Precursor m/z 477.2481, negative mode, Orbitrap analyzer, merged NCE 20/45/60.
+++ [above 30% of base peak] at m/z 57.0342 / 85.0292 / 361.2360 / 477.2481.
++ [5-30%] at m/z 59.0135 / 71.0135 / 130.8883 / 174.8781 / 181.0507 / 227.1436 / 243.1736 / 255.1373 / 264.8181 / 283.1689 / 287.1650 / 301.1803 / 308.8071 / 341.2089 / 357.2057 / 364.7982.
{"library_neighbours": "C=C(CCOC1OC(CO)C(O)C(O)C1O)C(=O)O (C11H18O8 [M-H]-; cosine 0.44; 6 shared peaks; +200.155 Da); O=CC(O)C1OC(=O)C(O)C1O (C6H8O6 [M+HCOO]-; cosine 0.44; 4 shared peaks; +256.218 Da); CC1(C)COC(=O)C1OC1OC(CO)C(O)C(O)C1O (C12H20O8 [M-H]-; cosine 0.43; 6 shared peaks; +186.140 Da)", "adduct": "[M-H]-", "formula": "C26H38O8", "precursor_ion": "C26H37O8-", "diagnostic_ions": "59.0135 = acetate or sugar cross-ring ion", "groups": "carboxylic acid; ester; lactone; ketone; alcohol; methoxy", "smiles": "C=C1CC2C(C)(CCC(=O)O)C(C(C)(C)O)CCC2(C)C2C(=O)OC(C)(C(=O)OC)C(=O)C12C"}
